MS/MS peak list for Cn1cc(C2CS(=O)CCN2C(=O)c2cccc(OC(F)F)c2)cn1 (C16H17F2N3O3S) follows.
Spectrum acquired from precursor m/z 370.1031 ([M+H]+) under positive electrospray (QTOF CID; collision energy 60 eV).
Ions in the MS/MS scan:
75.0235 6
95.0296 46 C6H4F+
108.0687 9 C6H8N2+
109.0760 9 C6H9N2+
115.0356 7 C6H5F2+
143.0306 47 C7H5F2O+
171.0254 100 C8H5F2O2+
171.0375 14
